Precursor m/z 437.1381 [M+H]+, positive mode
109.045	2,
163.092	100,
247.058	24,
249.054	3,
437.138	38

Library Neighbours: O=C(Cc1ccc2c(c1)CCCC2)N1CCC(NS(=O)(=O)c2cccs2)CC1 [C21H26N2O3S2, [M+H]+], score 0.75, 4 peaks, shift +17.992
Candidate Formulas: C15H31Cl2N2O6P (+2.6 ppm), C21H25FN2O3S2 (+4.0 ppm), C24H16N6O3 (+5.6 ppm); 255 CHNOPSFCl formulas within 10 ppm
Formula: C21H25FN2O3S2
Fragments: 163.092 C11H12F+
Diagnostic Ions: 109.045 = fluorobenzyl
Smiles: O=C(N1CCC(NS(=O)(=O)c2cccs2)CC1)C1(c2ccccc2F)CCCC1
Instrument: Bruker timsTOF Pro 2
Collision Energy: 20 eV
Ccs: 198.2
